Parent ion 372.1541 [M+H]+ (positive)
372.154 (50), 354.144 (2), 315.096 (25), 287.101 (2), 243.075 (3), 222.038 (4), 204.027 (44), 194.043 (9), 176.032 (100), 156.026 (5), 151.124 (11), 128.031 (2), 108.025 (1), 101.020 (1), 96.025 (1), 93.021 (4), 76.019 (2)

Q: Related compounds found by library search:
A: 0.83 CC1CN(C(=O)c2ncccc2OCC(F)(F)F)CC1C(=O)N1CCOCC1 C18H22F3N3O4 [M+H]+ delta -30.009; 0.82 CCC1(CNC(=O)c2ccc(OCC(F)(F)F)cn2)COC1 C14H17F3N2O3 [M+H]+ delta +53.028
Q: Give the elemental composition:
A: C17H20F3N3O3
Q: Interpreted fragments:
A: 315.096 C14H14F3N2O3+, 204.027 C8H5F3NO2+, 176.032 C7H5F3NO+, 156.026 C7H4F2NO+, 93.021 C5H3NO+
Q: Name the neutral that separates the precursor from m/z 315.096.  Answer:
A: C3H7N
Q: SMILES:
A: n1cc(OCC(F)(F)F)ccc1C(=O)N1CCCC(C(=O)NC2CC2)C1
Q: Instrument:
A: Bruker timsTOF Pro 2
Q: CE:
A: stepped 20/40/60 eV
Q: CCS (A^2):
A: 185.6
